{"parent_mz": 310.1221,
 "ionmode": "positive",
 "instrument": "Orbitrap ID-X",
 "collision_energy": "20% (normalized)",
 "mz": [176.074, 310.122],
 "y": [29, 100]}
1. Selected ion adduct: [M+H]+
2. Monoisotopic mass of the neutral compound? 309.1147
3. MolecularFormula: C14H19N3O3S
4. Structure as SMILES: CS(=O)(=O)N1CCC(CNc2nc3ccccc3o2)CC1
